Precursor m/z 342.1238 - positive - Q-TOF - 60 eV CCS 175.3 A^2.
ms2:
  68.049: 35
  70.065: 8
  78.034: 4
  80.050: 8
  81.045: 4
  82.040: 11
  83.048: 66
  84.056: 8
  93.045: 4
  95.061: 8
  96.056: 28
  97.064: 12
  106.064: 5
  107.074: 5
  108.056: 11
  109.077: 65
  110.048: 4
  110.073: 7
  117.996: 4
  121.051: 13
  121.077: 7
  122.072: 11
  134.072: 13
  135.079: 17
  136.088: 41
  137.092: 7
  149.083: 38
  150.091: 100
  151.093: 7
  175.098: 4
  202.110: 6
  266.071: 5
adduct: [M+H]+
formula: C13H19N5O4S
precursor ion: C13H20N5O4S+
fragments: 149.083 C7H9N4+, 136.088 C7H10N3+, 134.072 C7H8N3+, 122.072 C6H8N3+, 121.051 C5H5N4+, 96.056 C4H6N3+, 82.040 C3H4N3+, 68.049 C4H6N+
smiles: COCc1nc2n(n1)CCCC2NS(=O)(=O)c1c(C)noc1C
name: N-[2-(methoxymethyl)-5H,6H,7H,8H-[1,2,4]triazolo[1,5-a]pyridin-8-yl]-3,5-dimethyl-1,2-oxazole-4-sulfonamide
